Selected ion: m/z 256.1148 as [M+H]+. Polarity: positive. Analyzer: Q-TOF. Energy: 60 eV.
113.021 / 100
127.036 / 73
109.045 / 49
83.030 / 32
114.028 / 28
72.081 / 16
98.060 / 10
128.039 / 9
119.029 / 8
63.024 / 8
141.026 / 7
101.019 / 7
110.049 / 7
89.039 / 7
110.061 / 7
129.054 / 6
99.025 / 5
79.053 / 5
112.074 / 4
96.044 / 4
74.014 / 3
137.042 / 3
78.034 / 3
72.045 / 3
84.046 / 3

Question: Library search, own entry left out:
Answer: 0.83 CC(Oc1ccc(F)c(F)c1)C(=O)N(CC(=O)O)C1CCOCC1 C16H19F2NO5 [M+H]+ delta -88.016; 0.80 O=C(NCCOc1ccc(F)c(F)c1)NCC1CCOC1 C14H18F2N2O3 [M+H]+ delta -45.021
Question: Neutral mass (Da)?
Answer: 255.1071
Question: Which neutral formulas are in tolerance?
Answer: C13H15F2NO2 (+1.7 ppm), C10H22ClNO2S (+6.1 ppm), C6H12F3N7O (+7.8 ppm); 15 CHNOPSFCl formulas within 10 ppm
Question: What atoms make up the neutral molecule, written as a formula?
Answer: C13H15F2NO2
Question: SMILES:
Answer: CC(Oc1ccc(F)c(F)c1)C(=O)NCC1CC1
